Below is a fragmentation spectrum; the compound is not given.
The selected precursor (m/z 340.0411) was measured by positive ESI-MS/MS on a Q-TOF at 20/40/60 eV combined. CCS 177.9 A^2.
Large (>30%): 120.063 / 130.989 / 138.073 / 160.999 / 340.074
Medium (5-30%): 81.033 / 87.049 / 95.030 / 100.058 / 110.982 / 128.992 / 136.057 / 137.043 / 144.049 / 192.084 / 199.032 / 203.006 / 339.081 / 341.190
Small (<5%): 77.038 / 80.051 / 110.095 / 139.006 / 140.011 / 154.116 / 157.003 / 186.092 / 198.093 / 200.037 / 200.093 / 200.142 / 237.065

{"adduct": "[M+H]+", "neutral_mass": "339.0332", "precursor_ion": "C15H15ClNO4S+", "fragments": "200.037 C8H10NO3S+, 144.049 C6H10NOS+, 77.038 C6H5+", "diagnostic_ions": "77.038 = phenyl", "formula": "C15H14ClNO4S", "rdbe": "9", "groups": "carboxylic acid, sulfonamide, benzene ring, aryl chloride", "smiles": "CN(C(C(=O)O)c1ccccc1)S(=O)(=O)c1ccccc1Cl"}
